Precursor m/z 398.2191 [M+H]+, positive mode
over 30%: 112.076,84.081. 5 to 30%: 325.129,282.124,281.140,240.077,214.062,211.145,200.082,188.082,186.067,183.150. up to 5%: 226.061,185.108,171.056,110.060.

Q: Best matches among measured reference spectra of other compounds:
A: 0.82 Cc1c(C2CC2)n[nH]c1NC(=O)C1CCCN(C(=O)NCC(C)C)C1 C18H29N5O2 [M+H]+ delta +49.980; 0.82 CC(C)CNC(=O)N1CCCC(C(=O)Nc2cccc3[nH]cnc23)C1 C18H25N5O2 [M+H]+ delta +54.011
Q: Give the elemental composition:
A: C21H27N5O3
Q: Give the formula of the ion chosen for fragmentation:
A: C21H28N5O3+
Q: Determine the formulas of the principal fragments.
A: 214.062 C11H8N3O2+, 211.145 C11H19N2O2+, 188.082 C10H10N3O+, 112.076 C6H10NO+, 84.081 C5H10N+
Q: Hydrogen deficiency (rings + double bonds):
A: 11
Q: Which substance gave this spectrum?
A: N1-(2-methylpropyl)-N3-[4-(pyrimidin-2-yloxy)phenyl]piperidine-1,3-dicarboxamide
Q: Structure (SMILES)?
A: C1CC(C(=O)Nc2ccc(Oc3ncccn3)cc2)CN(C(=O)NCC(C)C)C1
Q: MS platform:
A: Bruker timsTOF Pro 2
Q: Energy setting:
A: 40 eV
Q: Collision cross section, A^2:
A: 208.5
